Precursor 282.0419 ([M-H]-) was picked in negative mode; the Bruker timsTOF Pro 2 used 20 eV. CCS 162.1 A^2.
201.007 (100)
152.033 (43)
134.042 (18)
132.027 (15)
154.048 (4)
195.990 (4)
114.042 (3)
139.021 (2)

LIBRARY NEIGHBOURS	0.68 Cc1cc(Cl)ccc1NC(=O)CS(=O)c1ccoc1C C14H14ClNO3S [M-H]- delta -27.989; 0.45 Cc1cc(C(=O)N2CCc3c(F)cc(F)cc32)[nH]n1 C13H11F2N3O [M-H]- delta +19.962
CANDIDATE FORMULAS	C10H12F3NO3S (+0.6 ppm), C8H7ClFN9 (-1.8 ppm), C12H13NO5S (-8.0 ppm), C10H18ClNO2S2 (+8.6 ppm), C8H6FN7O4 (+9.4 ppm); 42 CHNOPSFCl formulas within 10 ppm
FORMULA	C10H12F3NO3S
PRECURSOR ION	C10H11F3NO3S-
FRAGMENTS	201.007 C5H6F3NO2S-; 154.048 C5H7F3NO-; 152.033 C5H5F3NO-; 132.027 C5H4F2NO-
SMILES	Cc1occc1S(=O)C(C)C(=O)NCC(F)(F)F
NAME	2-[(2-methylfuran-3-yl)sulfinyl]-N-(2,2,2-trifluoroethyl)propanamide
